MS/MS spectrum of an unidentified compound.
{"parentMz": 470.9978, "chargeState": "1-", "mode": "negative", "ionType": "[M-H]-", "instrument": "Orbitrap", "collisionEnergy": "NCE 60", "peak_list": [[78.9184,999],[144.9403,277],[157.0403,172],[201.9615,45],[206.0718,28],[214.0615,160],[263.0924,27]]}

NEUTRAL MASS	472.0050
PRECURSOR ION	C19H13BrClN6O2-
FRAGMENTS	214.0615 C11H8N3O2-; 157.0403 C9H5N2O-; 144.9403 C3H2BrN2-; 78.9184 Br-
DIAGNOSTIC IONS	78.9184 = bromide
FORMULA	C19H14BrClN6O2
RDBE	15
CLASS	Benzenoids > Benzene and substituted derivatives > Anilides
GROUPS	amide, nitrile, benzene ring, pyridine, pyrazole, aryl chloride, aryl bromide
SMILES	CNC(=O)c1cc(C#N)cc(C)c1NC(=O)c1cc(Br)nn1-c1ncccc1Cl
NAME	Cyantraniliprole
